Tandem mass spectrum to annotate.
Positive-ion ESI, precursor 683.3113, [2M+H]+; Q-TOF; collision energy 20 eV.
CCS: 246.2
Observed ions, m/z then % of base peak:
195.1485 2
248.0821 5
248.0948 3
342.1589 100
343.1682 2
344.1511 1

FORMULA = C14H23N5O3S
SMILES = CC(=O)N1CCN(S(=O)(=O)c2cnnn2C)CC12CCCCC2
